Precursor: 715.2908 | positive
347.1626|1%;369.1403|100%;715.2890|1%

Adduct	[2M+Na]+
Neutral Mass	346.1504
Formula	C16H21F3N2O3
Instrument	Bruker timsTOF Pro 2
Collision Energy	20 eV
Ccs	257.8
